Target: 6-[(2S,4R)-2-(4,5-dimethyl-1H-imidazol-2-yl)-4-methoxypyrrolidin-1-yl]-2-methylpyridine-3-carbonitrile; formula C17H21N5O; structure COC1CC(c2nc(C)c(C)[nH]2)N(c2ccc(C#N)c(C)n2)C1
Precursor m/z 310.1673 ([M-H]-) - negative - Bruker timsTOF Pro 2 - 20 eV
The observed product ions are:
intense: m/z 132.056 [C7H6N3-] / 278.141 [C16H16N5-]
moderate: m/z 133.077 [C8H9N2-]
faint: m/z 310.168 [C17H20N5O-]
